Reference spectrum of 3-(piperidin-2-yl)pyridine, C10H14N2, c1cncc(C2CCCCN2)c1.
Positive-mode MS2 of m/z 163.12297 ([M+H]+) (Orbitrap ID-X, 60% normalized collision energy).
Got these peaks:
m_z=65.03843 intensity=317 ion=C5H5+; m_z=80.04930 intensity=89 ion=C5H6N+; m_z=91.05406 intensity=764 ion=C7H7+; m_z=92.04930 intensity=955 ion=C6H6N+; m_z=93.05715 intensity=401 ion=C6H7N+; m_z=94.06496 intensity=378 ion=C6H8N+; m_z=106.06498 intensity=127 ion=C7H8N+; m_z=117.05723 intensity=923 ion=C8H7N+; m_z=118.06502 intensity=999 ion=C8H8N+; m_z=120.08069 intensity=123 ion=C8H10N+; m_z=130.06511 intensity=705 ion=C9H8N+; m_z=131.07295 intensity=222 ion=C9H9N+; m_z=132.08070 intensity=77 ion=C9H10N+; m_z=144.08082 intensity=144
